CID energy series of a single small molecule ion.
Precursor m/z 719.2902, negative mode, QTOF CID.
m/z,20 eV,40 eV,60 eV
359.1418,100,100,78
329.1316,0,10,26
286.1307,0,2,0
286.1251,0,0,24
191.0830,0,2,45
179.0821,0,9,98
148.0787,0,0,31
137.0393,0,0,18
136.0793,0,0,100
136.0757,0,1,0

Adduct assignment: [2M-H]-. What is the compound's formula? C19H21FN2O4. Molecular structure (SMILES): CN(Cc1cccc(O)c1)C(=O)NCCc1cc(F)cc2c1OCOC2. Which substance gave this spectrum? 1-[2-(6-fluoro-2,4-dihydro-1,3-benzodioxin-8-yl)ethyl]-3-[(3-hydroxyphenyl)methyl]-3-methylurea.
